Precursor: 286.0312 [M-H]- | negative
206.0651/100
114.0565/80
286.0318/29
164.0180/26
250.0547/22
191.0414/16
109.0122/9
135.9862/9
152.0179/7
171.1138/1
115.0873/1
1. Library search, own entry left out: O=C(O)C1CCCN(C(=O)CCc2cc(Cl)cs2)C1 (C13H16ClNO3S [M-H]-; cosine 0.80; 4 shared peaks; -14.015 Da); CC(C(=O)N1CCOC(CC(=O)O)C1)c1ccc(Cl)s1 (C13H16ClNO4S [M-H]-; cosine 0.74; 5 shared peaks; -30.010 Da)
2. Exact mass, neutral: 287.0383
3. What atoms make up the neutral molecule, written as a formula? C12H14ClNO3S
4. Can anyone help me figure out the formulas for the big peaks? 250.0547 C12H12NO3S-, 206.0651 C11H12NOS-, 191.0414 C10H9NOS-, 164.0180 C8H6NOS-, 152.0179 C7H6NOS-, 135.9862 C6H2NOS-, 114.0565 C5H8NO2-, 109.0122 C6H5S-
5. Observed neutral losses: ClH (hydrogen chloride) to 250.0547
6. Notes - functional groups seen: carboxylic acid; amide; pyrrolidine; thiophene; aryl chloride
7. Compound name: 1-[2-(5-chlorothiophen-2-yl)propanoyl]pyrrolidine-3-carboxylic acid
8. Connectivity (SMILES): CC(C(=O)N1CCC(C(=O)O)C1)c1ccc(Cl)s1
9. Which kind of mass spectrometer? Bruker timsTOF Pro 2
10. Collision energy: stepped 20/40/60 eV
11. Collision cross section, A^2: 169.7
